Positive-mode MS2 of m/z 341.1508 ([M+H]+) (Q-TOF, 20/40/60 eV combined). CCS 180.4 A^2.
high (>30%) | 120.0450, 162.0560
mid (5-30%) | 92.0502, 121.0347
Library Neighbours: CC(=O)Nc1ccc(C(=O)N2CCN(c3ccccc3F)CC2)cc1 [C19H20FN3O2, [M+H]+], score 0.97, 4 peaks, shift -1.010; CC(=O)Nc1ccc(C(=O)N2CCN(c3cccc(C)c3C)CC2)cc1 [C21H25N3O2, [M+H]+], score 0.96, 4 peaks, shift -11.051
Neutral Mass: 340.1423
Formula: C19H20N2O4
Rdbe: 11
Smiles: COC(=O)C(Cc1ccccc1)NC(=O)c1ccc(NC(C)=O)cc1
